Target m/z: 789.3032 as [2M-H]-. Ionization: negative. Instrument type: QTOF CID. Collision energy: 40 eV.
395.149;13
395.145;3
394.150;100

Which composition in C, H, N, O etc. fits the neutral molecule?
C18H20F3N5O2
